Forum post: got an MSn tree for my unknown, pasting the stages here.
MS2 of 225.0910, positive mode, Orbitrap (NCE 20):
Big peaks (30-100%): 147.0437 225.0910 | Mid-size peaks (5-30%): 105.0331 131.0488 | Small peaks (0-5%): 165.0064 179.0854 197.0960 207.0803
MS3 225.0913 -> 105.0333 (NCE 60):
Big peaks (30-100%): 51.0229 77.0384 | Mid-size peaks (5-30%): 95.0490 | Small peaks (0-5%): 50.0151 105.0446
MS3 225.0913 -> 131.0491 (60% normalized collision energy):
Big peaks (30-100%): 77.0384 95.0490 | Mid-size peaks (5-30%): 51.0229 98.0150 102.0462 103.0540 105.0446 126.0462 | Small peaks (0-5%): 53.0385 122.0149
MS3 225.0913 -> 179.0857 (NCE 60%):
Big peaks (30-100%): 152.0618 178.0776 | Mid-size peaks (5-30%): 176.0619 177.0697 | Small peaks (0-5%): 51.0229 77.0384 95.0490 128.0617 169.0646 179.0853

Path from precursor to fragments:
C15H13O2+ -(C8H8O)-> C7H5O+
C15H13O2+ -(C6H6O)-> C9H7O+
C15H13O2+ -(CH2O2)-> C14H11+
{"adduct": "[M+H]+", "formula": "C15H12O2", "name": "4-Hydroxychalcone", "smiles": "O=C(C=Cc1ccc(O)cc1)c1ccccc1"}
